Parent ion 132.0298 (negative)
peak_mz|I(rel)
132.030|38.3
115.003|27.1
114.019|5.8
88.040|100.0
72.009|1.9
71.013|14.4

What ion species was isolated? [M-H]-. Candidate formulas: C4H7NO4 (-3.2 ppm). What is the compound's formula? C4H7NO4. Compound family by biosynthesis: Amino acids and Peptides > Small peptides > Aminoacids. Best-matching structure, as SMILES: NC(CC(=O)O)C(=O)O. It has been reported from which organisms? Caenorhabditis elegans, Homo sapiens and 21 more. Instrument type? Orbitrap ID-X, MSn scans merged into one pseudo-MS2. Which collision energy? merged NCE 20/30/40/60.
